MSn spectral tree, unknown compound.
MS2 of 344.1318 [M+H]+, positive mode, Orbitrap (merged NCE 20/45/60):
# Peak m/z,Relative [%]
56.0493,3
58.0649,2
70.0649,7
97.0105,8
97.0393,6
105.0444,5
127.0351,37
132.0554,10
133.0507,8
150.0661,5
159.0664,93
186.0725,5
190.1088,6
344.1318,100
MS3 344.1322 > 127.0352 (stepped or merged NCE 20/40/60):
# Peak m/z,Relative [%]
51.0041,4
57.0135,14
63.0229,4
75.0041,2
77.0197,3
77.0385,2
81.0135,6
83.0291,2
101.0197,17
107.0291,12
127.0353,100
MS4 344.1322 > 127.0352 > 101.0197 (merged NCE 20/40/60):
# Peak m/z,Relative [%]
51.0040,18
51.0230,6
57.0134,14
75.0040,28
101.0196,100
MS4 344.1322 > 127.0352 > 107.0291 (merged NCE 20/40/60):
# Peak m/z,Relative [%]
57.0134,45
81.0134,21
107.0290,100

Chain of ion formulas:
C17H16F2N5O+ -(C10H11N5O)-> C7H5F2+ -(C2H2)-> C5H3F2+
C17H16F2N5O+ -(C10H11N5O)-> C7H5F2+ -(FH)-> C7H4F+
Q: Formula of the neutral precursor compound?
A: C17H15F2N5O
Q: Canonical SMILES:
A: CN(C(=O)Cc1ccc(F)cc1F)C1CN(c2nccnc2C#N)C1
